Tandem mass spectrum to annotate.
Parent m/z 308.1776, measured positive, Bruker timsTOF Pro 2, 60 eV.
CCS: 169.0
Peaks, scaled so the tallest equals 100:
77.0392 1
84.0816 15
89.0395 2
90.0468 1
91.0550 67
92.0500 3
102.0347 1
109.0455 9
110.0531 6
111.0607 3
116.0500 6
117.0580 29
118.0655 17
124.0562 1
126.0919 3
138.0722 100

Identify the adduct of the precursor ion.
[M+H]+
What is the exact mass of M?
307.1696
What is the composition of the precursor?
C16H23FN3O2+
Identify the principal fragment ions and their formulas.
138.0722 C8H9FN+; 118.0655 C8H8N+; 84.0816 C5H10N+
Can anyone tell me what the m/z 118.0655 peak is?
C8H8N+
Which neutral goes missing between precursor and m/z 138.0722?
C8H14N2O2
Do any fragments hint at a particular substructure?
109.0455 = fluorobenzyl, 84.0816 = tetrahydropyridinium (piperidine type)
What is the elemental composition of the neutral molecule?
C16H22FN3O2
How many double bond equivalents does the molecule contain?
7
Detected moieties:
amide; aniline nitrogen; benzene ring; piperidine; aryl fluoride
Structure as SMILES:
CC(=O)N1CCC(NC(=O)CNc2cccc(C)c2F)CC1
Assigned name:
N-(1-acetylpiperidin-4-yl)-2-[(2-fluoro-3-methylphenyl)amino]acetamide
